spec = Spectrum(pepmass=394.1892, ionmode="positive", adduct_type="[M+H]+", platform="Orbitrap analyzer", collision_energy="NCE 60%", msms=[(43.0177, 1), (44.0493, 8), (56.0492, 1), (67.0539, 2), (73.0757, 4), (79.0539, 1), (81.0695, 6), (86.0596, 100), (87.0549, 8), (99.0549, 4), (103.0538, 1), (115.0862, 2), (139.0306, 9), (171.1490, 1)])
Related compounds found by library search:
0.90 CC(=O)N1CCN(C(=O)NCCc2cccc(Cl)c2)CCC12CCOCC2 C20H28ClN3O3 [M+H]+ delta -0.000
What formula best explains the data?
C20H28ClN3O3
Major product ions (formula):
139.0306 C8H8Cl+, 86.0596 C4H8NO+, 44.0493 C2H6N+
Structure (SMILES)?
CC(=O)N1CCN(C(=O)NCCc2ccc(Cl)cc2)CCC12CCOCC2
What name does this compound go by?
7-acetyl-N-[2-(4-chlorophenyl)ethyl]-3-oxa-7,10-diazaspiro[5.6]dodecane-10-carboxamide
